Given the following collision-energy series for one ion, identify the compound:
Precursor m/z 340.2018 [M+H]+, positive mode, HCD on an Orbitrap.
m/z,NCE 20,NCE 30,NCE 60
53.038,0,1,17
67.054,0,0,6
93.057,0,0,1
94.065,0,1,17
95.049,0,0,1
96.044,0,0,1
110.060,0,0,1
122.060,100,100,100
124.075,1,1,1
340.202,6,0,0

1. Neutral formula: C20H25N3O2
2. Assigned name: 1-{4-[(6-METHOXYPYRIDIN-3-YL)METHYL]PIPERAZIN-1-YL}-3-PHENYLPROPAN-1-ONE
3. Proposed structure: COc1ccc(CN2CCN(C(=O)CCc3ccccc3)CC2)cn1
